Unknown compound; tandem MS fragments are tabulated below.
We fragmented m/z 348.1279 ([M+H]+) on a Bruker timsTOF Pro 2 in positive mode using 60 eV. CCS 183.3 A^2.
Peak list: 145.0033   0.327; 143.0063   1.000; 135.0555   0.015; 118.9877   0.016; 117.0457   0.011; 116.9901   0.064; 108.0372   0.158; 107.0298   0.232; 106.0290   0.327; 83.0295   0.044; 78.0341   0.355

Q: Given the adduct [M+H]+, what is the neutral mass? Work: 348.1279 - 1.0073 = 347.1206 Da.
68 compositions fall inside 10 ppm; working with C18H19ClFN3O (+1.6 ppm; RDBE 10).
Identify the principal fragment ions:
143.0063 C7H5ClF+, loss of C11H15N3O
108.0372 C7H5F+, loss of C11H15ClN3O
107.0298 C7H4F+, loss of C11H16ClN3O
106.0290 C6H4NO+, loss of C12H16ClFN2
78.0341 C5H4N+, loss of C13H16ClFN2O
Assign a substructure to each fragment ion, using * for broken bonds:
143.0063 *Cc1ccc(Cl)c(F)c1
108.0372 *Cc1ccc(*)c(F)c1
107.0298 *Cc1ccc(*)c(F)c1
106.0290 *C(=O)c1ccncc1
Hit: N-[(4-chloro-3-fluorophenyl)methyl]-1-(pyridine-4-carbonyl)piperidin-4-amine, C18H19ClFN3O, C1CN(C(=O)c2ccncc2)CCC1NCc1ccc(Cl)c(F)c1
